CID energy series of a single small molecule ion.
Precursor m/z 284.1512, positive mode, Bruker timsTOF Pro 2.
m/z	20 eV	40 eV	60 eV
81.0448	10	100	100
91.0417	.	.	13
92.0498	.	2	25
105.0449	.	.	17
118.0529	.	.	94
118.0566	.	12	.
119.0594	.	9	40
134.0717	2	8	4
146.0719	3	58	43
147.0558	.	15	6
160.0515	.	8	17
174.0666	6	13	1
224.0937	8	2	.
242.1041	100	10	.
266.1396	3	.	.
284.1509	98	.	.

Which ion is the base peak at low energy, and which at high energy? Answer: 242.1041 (C12H12N5O+) and 81.0448 (C4H5N2+), respectively.
ADDUCT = [M+H]+
FRAGMENTS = 242.1041 C12H12N5O+; 174.0666 C9H8N3O+; 160.0515 C8H6N3O+; 146.0719 C8H8N3+; 118.0529 C7H6N2+; 81.0448 C4H5N2+
FORMULA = C15H17N5O
NAME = N-[2-(propan-2-yl)-2H-indazol-5-yl]-2-(1H-pyrazol-1-yl)acetamide
SMILES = CC(C)n1cc2cc(NC(=O)Cn3cccn3)ccc2n1
